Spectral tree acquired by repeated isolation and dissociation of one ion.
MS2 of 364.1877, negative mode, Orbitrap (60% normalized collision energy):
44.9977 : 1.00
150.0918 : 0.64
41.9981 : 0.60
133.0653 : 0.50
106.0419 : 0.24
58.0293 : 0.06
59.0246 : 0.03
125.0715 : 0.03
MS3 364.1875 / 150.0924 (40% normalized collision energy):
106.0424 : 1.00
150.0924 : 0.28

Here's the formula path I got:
C18H26N3O5-, minus C9H14N2O4 gives C9H12NO-
Question: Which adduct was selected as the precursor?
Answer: [M+HCOO]-
Question: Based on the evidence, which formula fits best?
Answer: C17H25N3O3
Question: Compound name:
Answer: 1-(1-acetylpiperidin-4-yl)-3-[1-(4-hydroxyphenyl)propan-2-yl]urea
Question: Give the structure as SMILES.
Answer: CC(=O)N1CCC(NC(=O)NC(C)Cc2ccc(O)cc2)CC1
